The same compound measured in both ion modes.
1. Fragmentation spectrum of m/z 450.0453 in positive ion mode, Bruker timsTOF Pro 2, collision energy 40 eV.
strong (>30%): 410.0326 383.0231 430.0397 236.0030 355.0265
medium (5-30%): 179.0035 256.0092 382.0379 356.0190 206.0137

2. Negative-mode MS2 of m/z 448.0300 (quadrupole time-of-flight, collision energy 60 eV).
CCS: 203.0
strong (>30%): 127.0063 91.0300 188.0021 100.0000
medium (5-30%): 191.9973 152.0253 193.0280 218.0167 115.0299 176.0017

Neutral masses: 449.0380 from 450.0453 as [M+H]+; 449.0373 from 448.0300 as [M-H]-.
Proposed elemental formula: C18H11Cl2F2N7O
Product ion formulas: from the [M+H]+ precursor, 430.0397 C18H11Cl2FN7O+; 410.0326 C18H10Cl2N7O+; 383.0231 C17H9Cl2N6O+
Structure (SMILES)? c1ncn(-c2ccc(NC(=O)c3cnn(-c4ncccc4Cl)c3C(F)F)cc2Cl)n1
